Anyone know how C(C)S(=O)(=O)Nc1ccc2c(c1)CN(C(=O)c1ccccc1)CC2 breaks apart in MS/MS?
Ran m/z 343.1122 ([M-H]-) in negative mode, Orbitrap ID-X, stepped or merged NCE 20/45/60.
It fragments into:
# >30%
250.1105 [C16H14N2O-] 251.1184 [C16H15N2O-] 343.1120 [C18H19N2O3S-]
# 5-30%
118.0658 [C8H8N-]
# <5%
249.1031 [C16H13N2O-]
